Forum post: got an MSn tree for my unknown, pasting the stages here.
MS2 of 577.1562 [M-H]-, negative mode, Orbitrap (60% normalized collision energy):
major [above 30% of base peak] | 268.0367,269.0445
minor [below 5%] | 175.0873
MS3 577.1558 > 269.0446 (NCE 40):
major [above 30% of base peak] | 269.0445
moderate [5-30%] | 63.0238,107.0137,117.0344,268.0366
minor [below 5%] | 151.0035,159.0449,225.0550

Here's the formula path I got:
C27H29O14- -(C12H20O9)-> C15H9O5-
Question: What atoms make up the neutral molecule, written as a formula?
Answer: C27H30O14
Question: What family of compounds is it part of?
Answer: Phenylpropanoids and polyketides > Flavonoids > Flavonoid glycosides
Question: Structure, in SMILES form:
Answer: CC1OC(OC2C(Oc3cc(O)c4c(=O)cc(-c5ccc(O)cc5)oc4c3)OC(CO)C(O)C2O)C(O)C(O)C1O
Question: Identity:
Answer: Rhoifolin
Question: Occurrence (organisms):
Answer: Vicia faba, Citrus maxima, Trachelospermum jasminoides, Lonicera japonica and others
